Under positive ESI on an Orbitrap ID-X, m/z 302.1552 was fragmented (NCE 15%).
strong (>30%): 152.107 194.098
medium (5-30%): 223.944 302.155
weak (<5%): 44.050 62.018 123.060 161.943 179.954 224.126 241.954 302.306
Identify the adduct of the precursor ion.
[M+H]+
So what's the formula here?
C18H20FNO2
Product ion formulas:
194.098 C11H13FNO+; 152.107 C9H14NO+; 44.050 C2H6N+
Predicted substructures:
amide; benzene ring; aryl fluoride
Annotation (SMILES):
Cc1ccc(OCCNC(=O)CCc2ccccc2F)cc1
